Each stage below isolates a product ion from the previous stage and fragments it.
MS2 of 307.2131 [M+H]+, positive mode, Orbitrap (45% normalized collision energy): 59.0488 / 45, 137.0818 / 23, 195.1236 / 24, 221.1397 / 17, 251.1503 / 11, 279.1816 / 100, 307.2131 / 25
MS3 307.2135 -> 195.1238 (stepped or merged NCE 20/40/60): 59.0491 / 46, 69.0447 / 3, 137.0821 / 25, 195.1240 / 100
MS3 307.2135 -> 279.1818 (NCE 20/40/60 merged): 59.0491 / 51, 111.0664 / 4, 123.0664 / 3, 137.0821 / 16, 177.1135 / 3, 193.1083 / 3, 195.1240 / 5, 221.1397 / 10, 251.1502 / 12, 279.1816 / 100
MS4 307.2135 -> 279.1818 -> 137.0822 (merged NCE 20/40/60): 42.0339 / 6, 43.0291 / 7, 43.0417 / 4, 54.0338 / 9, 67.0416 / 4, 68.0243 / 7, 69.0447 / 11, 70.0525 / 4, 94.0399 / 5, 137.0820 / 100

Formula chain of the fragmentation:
C16H27N4O2+ -(C7H12O)-> C9H15N4O+
C16H27N4O2+ -(C2H4)-> C14H23N4O2+ -(C8H14O2)-> C6H9N4+
FORMULA	C16H26N4O2
SMILES	COCCn1c(C2CCC2)nnc1N1CCOC2(CCC2)C1
